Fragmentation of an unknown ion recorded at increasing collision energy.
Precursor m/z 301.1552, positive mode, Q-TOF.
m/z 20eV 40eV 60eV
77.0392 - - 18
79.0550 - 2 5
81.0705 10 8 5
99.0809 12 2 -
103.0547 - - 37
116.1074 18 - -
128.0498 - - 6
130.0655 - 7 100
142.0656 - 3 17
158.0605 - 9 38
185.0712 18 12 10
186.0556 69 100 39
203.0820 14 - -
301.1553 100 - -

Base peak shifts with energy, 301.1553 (C17H21N2O3+) first, then 130.0655 (C9H8N+) at the top of the ramp.
- How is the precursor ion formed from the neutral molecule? [M+H]+
- Assign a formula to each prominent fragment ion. 203.0820 C11H11N2O2+; 186.0556 C11H8NO2+; 185.0712 C11H9N2O+; 158.0605 C10H8NO+; 142.0656 C10H8N+; 130.0655 C9H8N+; 116.1074 C6H14NO+; 99.0809 C6H11O+
- Composition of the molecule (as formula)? C17H20N2O3
- Library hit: 4-hydroxy-8-methyl-N-(oxepan-4-yl)quinoline-3-carboxamide
- Give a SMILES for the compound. Cc1cccc2c(O)c(C(=O)NC3CCCOCC3)cnc12
